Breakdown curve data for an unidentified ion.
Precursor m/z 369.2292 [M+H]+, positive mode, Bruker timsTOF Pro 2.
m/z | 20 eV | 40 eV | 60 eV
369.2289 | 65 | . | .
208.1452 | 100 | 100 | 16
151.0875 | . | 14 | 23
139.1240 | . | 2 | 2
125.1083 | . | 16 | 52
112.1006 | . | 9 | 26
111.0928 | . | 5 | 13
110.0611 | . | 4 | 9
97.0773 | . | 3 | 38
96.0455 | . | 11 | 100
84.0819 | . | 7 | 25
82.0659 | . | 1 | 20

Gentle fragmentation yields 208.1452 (C11H18N3O+) as the main ion, while stronger fragmentation makes 96.0455 (C5H6NO+) the main ion.
fragments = 208.1452 C11H18N3O+; 151.0875 C8H11N2O+; 125.1083 C7H13N2+; 112.1006 C6H12N2+; 111.0928 C6H11N2+; 97.0773 C5H9N2+; 96.0455 C5H6NO+; 84.0819 C5H10N+
formula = C21H28N4O2
smiles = Cc1cc(CN2CCN(C(C)C(=O)N3CCc4ccccc4C3)CC2)on1
